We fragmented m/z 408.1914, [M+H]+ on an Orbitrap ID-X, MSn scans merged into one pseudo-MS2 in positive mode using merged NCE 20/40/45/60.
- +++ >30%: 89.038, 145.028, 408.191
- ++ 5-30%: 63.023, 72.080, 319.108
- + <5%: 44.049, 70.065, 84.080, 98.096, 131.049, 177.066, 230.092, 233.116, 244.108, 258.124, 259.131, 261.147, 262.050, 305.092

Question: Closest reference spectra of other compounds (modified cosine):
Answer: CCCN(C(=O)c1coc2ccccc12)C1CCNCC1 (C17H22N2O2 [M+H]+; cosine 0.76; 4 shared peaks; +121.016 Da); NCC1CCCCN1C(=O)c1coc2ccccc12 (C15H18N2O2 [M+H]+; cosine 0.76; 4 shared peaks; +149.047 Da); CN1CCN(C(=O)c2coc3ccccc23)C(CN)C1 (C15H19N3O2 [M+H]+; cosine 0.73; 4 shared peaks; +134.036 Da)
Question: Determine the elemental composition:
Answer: C23H25N3O4
Question: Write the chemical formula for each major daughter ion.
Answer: 319.108 C19H15N2O3+, 145.028 C9H5O2+, 89.038 C7H5+, 84.080 C5H10N+, 72.080 C4H10N+
Question: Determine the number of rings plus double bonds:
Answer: 13
Question: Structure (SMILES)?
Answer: CCN1CCN(c2ccc(C(=O)OC)cc2NC(=O)c2cc3ccccc3o2)CC1
